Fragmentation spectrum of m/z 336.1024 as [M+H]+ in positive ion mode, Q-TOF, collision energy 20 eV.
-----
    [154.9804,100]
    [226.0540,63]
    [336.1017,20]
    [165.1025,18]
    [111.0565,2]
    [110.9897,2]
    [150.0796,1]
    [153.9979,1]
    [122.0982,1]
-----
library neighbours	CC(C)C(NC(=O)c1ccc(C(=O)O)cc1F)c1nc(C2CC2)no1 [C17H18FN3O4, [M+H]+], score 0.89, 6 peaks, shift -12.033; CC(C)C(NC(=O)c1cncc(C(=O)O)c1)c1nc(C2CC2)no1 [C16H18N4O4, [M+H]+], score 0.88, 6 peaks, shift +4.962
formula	C15H17N3O4S
smiles	CC(C)C(NC(=O)c1ccc(C(=O)O)s1)c1nc(C2CC2)no1
